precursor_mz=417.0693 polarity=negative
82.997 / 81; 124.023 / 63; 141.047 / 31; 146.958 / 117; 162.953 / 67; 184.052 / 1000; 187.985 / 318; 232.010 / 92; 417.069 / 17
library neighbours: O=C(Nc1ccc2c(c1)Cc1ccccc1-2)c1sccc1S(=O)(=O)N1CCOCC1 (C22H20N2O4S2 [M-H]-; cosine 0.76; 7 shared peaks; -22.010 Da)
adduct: [M-H]-
formula: C18H18N4O4S2
fragments: 232.010 C8H10NO3S2-; 187.985 C6H6NO2S2-; 184.052 C10H6N3O-; 146.958 C4H3O2S2-; 141.047 C9H5N2-; 82.997 C4H3S-
smiles: O=C(Nc1cccc(-c2ccn[nH]2)c1)c1sccc1S(=O)(=O)N1CCOCC1
instrument: Bruker timsTOF Pro 2
collision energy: 20/40/60 eV combined
ccs: 194.7
